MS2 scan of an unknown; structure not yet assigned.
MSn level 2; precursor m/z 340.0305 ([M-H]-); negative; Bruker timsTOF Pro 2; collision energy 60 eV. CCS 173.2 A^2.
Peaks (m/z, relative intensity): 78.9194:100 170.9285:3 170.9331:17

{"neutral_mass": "341.0375", "formula": "C13H16BrN3O3", "rdbe": "7", "smiles": "CN1CCN(C(=O)c2c[nH]c(=O)c(Br)c2)C(C)(C)C1=O", "name": "4-(5-bromo-6-oxo-1,6-dihydropyridine-3-carbonyl)-1,3,3-trimethylpiperazin-2-one"}
